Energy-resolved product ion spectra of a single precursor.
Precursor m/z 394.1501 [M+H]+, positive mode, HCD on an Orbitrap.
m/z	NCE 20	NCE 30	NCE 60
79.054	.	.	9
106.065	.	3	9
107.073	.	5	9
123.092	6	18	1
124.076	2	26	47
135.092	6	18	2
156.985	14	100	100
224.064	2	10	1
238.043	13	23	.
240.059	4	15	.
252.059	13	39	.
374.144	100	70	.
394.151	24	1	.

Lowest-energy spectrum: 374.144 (C20H22ClFN3O+) on top. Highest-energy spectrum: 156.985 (C7H3ClFO+) on top.
FRAGMENTS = 374.144 C20H22ClFN3O+, 252.059 C13H12ClFNO+, 240.059 C12H12ClFNO+, 238.043 C12H10ClFNO+, 224.064 C12H12ClFN+, 156.985 C7H3ClFO+, 135.092 C8H11N2+, 124.076 C7H10NO+
FORMULA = C20H22ClF2N3O
NAME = Befiradol
SMILES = Cc1ccc(CNCC2(F)CCN(C(=O)c3ccc(F)c(Cl)c3)CC2)nc1
